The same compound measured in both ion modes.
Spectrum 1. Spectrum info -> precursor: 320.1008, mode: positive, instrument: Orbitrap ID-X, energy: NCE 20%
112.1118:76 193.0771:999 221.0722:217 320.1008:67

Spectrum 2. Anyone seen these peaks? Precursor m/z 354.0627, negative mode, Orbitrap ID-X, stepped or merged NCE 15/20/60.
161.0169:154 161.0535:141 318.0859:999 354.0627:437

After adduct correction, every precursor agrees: 319.0935 from 320.1008 as [M+H]+, 319.0933 from 354.0627 as [M+Cl]-.
formula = C13H13F4N3O2
fragments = from the [M+Cl]- precursor, 318.0859 C13H12F4N3O2-, 161.0535 C6H7F2N2O-, 161.0169 C5H3F2N2O2-
smiles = O=C(CN1CCN(c2ccc(F)cc2)C1=O)NCC(F)(F)F
